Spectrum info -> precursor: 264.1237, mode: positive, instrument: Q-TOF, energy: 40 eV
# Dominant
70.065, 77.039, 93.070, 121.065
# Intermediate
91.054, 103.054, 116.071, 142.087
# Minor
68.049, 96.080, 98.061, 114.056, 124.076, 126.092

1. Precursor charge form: [M+H]+
2. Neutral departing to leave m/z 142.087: C7H6O2
3. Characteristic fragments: 77.039 = phenyl, 70.065 = pyrrolinium (proline/pyrrolidine immonium)
4. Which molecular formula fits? C14H17NO4
5. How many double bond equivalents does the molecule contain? 7
6. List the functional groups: carboxylic acid; amide; benzene ring; pyrrolidine
7. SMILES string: CC(Oc1ccccc1)C(=O)N1CCCC1C(=O)O
8. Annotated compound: (2R)-1-(2-phenoxypropanoyl)pyrrolidine-2-carboxylic acid
